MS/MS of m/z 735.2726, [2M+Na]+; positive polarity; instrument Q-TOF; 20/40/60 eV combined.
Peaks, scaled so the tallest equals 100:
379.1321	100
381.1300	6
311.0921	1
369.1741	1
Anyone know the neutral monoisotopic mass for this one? 356.1419. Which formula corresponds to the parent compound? C17H20N6OS.
